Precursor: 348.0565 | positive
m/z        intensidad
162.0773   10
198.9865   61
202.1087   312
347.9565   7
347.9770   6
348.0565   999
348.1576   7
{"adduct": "[M+H]+", "neutral_mass": "347.0494", "formula": "C13H14BrN7", "fragments": "202.1087 C10H12N5+, 198.9865 C7H8BrN2+", "name": "4-bromo-1-[(1-{1-methyl-1H-pyrazolo[3,4-d]pyrimidin-4-yl}azetidin-3-yl)methyl]-1H-pyrazole", "smiles": "c12ncnc(N3CC(Cn4cc(Br)cn4)C3)c1cnn2C", "instrument": "Orbitrap ID-X", "collision_energy": "NCE 20"}
